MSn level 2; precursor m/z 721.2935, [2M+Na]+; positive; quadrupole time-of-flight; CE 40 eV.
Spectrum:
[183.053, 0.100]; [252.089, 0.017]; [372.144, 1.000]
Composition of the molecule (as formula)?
C19H19N5O2
Unsaturation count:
13
Give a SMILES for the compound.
CCC1CN(C(=O)c2cn(Cc3ccccn3)nn2)c2ccccc2O1
